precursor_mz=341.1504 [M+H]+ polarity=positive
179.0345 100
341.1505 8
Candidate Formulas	C22H19F3 (-2.2 ppm), C19H20N2O4 (+2.4 ppm), C15H24F3O3P (+4.7 ppm); 62 CHNOPSFCl formulas within 10 ppm
Formula	C19H20N2O4
Fragments	179.0345 C9H7O4+
Smiles	CN1CCCN(C(=O)c2ccc(OCC(=O)O)cc2)c2ccccc21
Instrument	Bruker timsTOF Pro 2
Collision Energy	20 eV
Ccs	182.7
